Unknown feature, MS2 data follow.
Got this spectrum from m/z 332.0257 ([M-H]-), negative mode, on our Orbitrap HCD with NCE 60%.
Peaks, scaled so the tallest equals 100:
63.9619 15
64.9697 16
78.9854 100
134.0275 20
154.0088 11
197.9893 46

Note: [M-H]- assumed; M = 332.0257 + 1.0073 = 333.0330 Da.
Q: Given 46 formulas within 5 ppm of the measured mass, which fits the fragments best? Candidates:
C13H8FN5O3S -0.6 ppm, 100%
C14H12N3O3PS -2.2 ppm, 100%
C15H12ClN3O2S -2.7 ppm, 100%
C8H8F5N5O2S +3.3 ppm, 100%
C12H15NO6S2 -3.3 ppm, 100%
Result: C12H15NO6S2 (-3.3 ppm, RDBE 6). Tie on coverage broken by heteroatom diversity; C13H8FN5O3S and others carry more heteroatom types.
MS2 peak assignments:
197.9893 C4H8NO4S2-, loss of C8H6O2
154.0088 C7H6O2S-, loss of C5H8NO4S
134.0275 C4H8NO2S-, loss of C8H6O4S
78.9854 CH3O2S-, loss of C11H11NO4S
64.9697 HO2S-, loss of C12H13NO4S
63.9619 O2S-, loss of C12H14NO4S
Substructure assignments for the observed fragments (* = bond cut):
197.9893 *S(=O)(=O)N1CCS(=O)(=O)CC1
154.0088 *c1ccc(S(*)(=O)=O)c(C)c1
134.0275 *N1CCS(=O)(=O)CC1
The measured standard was 4-[(1,1-dioxo-1lambda6-thiomorpholin-4-yl)sulfonyl]-3-methylbenzoic acid (C12H15NO6S2), SMILES Cc1cc(C(=O)O)ccc1S(=O)(=O)N1CCS(=O)(=O)CC1.
